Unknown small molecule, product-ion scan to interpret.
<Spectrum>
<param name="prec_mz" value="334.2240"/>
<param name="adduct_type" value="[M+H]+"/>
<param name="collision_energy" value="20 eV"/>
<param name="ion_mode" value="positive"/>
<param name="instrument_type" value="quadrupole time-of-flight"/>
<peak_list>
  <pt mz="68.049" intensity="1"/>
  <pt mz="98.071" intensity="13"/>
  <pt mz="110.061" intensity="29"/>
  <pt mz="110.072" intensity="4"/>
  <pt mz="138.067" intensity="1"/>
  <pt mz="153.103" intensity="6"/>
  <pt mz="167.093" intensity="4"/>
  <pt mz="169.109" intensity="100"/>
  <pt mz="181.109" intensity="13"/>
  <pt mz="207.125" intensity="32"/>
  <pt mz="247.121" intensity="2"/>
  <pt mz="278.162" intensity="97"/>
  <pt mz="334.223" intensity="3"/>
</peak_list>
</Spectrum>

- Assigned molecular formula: C17H27N5O2
- Please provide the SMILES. Cc1onc(C)c1CN(C)CC(=O)Nc1cc(C)nn1C(C)(C)C
- Record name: N-(1-tert-butyl-3-methyl-1H-pyrazol-5-yl)-2-{[(3,5-dimethyl-1,2-oxazol-4-yl)methyl](methyl)amino}acetamide
